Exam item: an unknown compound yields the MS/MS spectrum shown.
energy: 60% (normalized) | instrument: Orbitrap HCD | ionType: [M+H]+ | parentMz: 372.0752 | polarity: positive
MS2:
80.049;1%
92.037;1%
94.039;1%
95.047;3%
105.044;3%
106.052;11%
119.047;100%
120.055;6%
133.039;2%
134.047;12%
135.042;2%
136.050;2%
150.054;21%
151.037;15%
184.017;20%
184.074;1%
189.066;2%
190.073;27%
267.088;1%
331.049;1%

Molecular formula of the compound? C16H13N5O4S. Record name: N-(CYANOMETHYL)-N-(2,3-DIHYDRO-1,4-BENZODIOXIN-6-YL)-[1,2,4]TRIAZOLO[4,3-A]PYRIDINE-6-SULFONAMIDE. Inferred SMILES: N#CCN(c1ccc2c(c1)OCCO2)S(=O)(=O)c1ccc2nncn2c1.
